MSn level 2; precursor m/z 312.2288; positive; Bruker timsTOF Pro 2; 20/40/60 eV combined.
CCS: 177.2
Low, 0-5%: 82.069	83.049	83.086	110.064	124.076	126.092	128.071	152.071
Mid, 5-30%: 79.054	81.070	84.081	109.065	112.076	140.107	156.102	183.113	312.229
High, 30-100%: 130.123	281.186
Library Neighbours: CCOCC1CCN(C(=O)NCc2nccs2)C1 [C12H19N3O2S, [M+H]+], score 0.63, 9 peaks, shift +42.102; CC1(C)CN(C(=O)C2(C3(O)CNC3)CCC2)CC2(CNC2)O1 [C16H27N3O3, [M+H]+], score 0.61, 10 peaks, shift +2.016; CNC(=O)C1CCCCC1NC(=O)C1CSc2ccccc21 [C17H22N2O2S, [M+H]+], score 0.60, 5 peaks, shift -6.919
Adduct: [M+H]+
Formula: C16H29N3O3
Smiles: CCOCC1CCN(C(=O)NC2CCCCC2C(=O)NC)C1
Name: 3-(ethoxymethyl)-N-[2-(methylcarbamoyl)cyclohexyl]pyrrolidine-1-carboxamide
